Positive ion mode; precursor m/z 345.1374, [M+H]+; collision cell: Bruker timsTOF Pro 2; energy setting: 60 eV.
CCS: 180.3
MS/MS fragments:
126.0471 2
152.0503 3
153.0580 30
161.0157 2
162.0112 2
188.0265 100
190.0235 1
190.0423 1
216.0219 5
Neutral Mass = 344.1292
Precursor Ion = C19H22ClN2O2+
Formula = C19H21ClN2O2
Smiles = CCC1(CO)CCCN1C(=O)c1cc(-c2ccccn2)ccc1Cl
